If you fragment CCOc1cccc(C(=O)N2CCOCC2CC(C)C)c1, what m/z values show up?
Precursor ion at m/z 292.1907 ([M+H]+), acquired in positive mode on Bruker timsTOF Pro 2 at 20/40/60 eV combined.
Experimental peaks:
S over 30%:
149.0604
M 5 to 30%:
77.0394 91.0549 93.0341 121.0291 121.0654 292.1916
